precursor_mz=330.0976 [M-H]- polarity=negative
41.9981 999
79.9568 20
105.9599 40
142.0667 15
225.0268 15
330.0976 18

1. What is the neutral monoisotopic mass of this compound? 331.1054
2. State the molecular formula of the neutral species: C15H19F2NO3S
3. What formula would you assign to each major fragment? 105.9599 CNO3S-; 41.9981 CNO-
4. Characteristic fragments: 41.9981 = cyanate
5. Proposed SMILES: c1ccccc1C(C)S(=O)(=O)NC(=O)C1CCC(F)(F)CC1
6. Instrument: Orbitrap ID-X
7. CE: NCE 45%
